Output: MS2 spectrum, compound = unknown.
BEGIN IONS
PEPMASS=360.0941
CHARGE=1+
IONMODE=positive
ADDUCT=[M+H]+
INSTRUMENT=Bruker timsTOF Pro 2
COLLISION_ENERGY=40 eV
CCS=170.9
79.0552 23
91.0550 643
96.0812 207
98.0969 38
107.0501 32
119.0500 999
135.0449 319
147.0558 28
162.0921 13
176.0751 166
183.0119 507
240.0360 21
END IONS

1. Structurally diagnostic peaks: 91.0550 = benzyl/tropylium
2. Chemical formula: C15H21NO5S2
3. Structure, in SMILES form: CS(=O)(=O)CC1CCCN(S(=O)(=O)c2cccc3c2OCC3)C1
4. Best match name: 1-(2,3-dihydro-1-benzofuran-7-sulfonyl)-3-(methanesulfonylmethyl)piperidine
